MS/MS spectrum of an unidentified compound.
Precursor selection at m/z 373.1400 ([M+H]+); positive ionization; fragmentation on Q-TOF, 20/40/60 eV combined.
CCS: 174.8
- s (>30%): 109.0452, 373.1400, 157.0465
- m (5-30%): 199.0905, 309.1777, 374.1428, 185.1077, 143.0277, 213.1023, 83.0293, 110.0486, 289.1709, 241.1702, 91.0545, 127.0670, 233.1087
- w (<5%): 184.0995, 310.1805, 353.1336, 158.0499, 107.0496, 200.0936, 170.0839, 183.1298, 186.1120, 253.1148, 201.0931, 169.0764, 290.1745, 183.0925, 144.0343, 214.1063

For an [M+H]+ ion, the uncharged species has mass 373.1400 - 1.0073 = 372.1327 Da.
Formula: C17H22F2N2O3S, +2.2 ppm, RDBE 7 (one of 110 candidates at 10 ppm).
Main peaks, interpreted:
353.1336 C17H22FN2O3S+, loss of hydrogen fluoride (FH)
199.0905 C9H15N2OS+, loss of C8H8F2O2
157.0465 C8H7F2O+, loss of C9H16N2O2S
143.0277 C5H7N2OS+, loss of C12H16F2O2
109.0452 C7H6F+, loss of C10H17FN2O3S
107.0496 C7H7O+, loss of C10H16F2N2O2S
91.0545 C7H7+, loss of C10H16F2N2O3S; benzyl/tropylium
Fragment-to-structure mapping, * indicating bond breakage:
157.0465 *Cc1ccccc1OC(F)F
107.0496 *Cc1ccccc1O*
91.0545 *Cc1ccccc1*
Candidate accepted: CCCCn1c(S(=O)(=O)Cc2ccccc2OC(F)F)nc(C)c1C, C17H22F2N2O3S.
